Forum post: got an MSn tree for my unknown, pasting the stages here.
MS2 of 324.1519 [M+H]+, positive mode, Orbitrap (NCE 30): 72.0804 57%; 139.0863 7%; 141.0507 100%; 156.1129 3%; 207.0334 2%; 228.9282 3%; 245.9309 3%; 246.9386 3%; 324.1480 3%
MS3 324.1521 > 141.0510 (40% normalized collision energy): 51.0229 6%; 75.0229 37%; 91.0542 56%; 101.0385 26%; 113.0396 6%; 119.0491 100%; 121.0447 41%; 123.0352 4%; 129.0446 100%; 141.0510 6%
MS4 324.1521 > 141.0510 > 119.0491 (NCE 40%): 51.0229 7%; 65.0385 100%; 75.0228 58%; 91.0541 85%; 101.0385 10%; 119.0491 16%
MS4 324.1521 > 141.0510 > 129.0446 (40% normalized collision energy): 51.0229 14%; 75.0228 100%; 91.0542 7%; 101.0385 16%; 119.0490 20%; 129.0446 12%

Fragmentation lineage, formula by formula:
C16H20F2N3O2+ -(C8H13N3O2)-> C8H7F2+
Formula: C16H19F2N3O2
Smiles: Cc1noc(C(NC(=O)C(C)c2c(F)cccc2F)C(C)C)n1
